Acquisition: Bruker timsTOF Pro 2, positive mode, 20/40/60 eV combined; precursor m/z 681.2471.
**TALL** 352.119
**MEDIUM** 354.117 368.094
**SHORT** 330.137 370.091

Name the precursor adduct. [2M+Na]+. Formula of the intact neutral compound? C18H20ClN3O.
